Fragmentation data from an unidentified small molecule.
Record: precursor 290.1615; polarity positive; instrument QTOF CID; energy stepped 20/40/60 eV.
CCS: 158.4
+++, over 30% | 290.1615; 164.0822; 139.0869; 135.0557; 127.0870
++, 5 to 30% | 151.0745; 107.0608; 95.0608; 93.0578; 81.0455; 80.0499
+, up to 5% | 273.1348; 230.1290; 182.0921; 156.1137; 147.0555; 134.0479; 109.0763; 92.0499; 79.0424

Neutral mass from [M+H]+: 290.1615 - 1.0073 = 289.1542 Da.
Mass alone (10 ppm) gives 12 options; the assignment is C14H19N5O2, error +1.2 ppm, RDBE 8.
Explaining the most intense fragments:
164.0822 C8H10N3O+, loss of C6H10N2O
139.0869 C7H11N2O+, loss of C7H9N3O
135.0557 C7H7N2O+, loss of C7H13N3O
127.0870 C6H11N2O+, loss of C8H9N3O
81.0455 C4H5N2+, loss of C10H15N3O2
Putative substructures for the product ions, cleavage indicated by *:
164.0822 *CNC(=O)NCc1ccncc1
139.0869 *Cc1cnn(CCOC)c1
135.0557 *C(=O)NCc1ccncc1
127.0870 *c1cnn(CCOC)c1
Our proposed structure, COCCn1cc(CNC(=O)NCc2ccncc2)cn1, matches the formula C14H19N5O2.
